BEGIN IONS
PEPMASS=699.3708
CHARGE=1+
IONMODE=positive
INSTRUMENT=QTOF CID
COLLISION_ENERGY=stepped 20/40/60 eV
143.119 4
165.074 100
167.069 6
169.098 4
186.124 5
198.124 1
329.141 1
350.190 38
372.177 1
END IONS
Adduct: [2M+H]+
Formula: C18H27N3O2S
Fragments: 186.124 C8H16N3O2+, 169.098 C8H13N2O2+, 165.074 C10H13S+
Groups: amide, urea, pyrrolidine, thiophene
Smiles: CCC(=O)N1CCC(NC(=O)NCc2cc3c(s2)CCCCC3)C1
